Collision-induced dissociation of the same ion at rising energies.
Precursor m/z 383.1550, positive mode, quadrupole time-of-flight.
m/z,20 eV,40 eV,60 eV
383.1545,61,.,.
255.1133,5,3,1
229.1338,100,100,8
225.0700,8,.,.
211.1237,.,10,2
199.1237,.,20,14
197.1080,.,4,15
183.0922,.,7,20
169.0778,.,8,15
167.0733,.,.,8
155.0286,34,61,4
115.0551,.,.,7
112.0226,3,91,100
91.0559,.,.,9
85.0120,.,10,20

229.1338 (C14H17N2O+) is most intense at low collision energy but is overtaken by 112.0226 (C5H6NS+) at high collision energy.
ADDUCT	[M+H]+
FORMULA	C20H22N4O2S
SMILES	Cc1ccccc1-n1nccc1C1OCCC1C(=O)NCCc1cscn1
NAME	(2S,3S)-2-[1-(2-methylphenyl)-1H-pyrazol-5-yl]-N-[2-(1,3-thiazol-4-yl)ethyl]oxolane-3-carboxamide
